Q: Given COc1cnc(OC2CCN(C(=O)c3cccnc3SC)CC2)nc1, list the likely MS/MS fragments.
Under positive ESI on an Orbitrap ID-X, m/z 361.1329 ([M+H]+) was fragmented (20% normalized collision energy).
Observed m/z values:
127.0500/15  152.0163/55  181.0429/4  235.0898/100.
